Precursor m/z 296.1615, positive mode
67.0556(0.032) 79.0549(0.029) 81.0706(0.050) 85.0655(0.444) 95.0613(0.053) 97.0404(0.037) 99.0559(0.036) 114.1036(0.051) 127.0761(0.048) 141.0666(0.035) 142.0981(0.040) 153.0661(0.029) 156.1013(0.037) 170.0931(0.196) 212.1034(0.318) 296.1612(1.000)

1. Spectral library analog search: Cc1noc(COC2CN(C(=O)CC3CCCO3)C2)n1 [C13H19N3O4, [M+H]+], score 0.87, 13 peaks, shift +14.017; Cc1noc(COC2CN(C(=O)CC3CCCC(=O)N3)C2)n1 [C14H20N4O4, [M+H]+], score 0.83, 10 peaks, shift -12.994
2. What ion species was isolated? [M+H]+
3. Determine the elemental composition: C14H21N3O4
4. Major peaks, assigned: 212.1034 C9H14N3O3+, 170.0931 C7H12N3O2+, 95.0613 C5H7N2+, 85.0655 C5H9O+, 81.0706 C6H9+
5. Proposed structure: Cc1noc(COC2CN(C(=O)CC3CCCCO3)C2)n1
6. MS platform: Bruker timsTOF Pro 2
7. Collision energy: stepped 20/40/60 eV
8. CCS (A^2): 173.8
